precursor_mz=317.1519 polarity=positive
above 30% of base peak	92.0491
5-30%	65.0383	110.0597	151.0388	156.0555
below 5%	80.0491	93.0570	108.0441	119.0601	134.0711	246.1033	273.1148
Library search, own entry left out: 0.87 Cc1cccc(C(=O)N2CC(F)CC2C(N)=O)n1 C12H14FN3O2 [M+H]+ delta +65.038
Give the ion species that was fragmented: [M+H]+
Which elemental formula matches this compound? C18H16N6
Which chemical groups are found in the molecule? benzene ring; pyridine; pyrazole; pyrimidine
What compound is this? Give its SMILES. c1c(C)cccc1-n1ncc2c(NCc3cccnc3)ncnc21
Which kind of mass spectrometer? Orbitrap ID-X
Which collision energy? NCE 60%
